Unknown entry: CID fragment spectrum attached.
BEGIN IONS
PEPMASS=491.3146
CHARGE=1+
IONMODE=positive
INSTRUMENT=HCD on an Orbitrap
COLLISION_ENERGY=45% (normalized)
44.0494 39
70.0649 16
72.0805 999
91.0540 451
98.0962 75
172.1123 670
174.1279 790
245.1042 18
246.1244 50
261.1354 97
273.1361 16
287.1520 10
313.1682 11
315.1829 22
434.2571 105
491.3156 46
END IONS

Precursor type [M+H]+; M(neutral) = 491.3146 - 1.0073 = 490.3073 Da.
Entry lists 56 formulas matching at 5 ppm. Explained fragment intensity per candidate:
C26H43N4O3P +0.1 ppm, 100%
C27H43ClN4O2 -0.3 ppm, 100%
C25H39FN6O3 +1.1 ppm, 100%
C28H38N6O2 +3.5 ppm, 100%
Parsimony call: C28H38N6O2 (+3.5 ppm, RDBE 13) beats C26H43N4O3P, which covers the fragments equally but needs more heteroatom kinds.
Here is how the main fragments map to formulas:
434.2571 C25H32N5O2+, loss of C3H7N
261.1354 C13H17N4O2+, loss of C15H22N2
174.1279 C12H16N+, loss of C16H23N5O2
172.1123 C12H14N+, loss of C16H25N5O2
98.0962 C6H12N+, loss of C22H27N5O2
91.0540 C7H7+, loss of C21H32N6O2; benzyl/tropylium
72.0805 C4H10N+, loss of C24H29N5O2
Bond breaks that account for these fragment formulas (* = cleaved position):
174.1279 *C1CCN(Cc2ccccc2)CC1
172.1123 *C1CCN(Cc2ccccc2)CC1
91.0540 *Cc1ccccc1
Everything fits COc1cc2nc(N3CCCN(C)CC3)nc(NC3CCN(Cc4ccccc4)CC3)c2cc1OC, a C28H38N6O2 molecule.
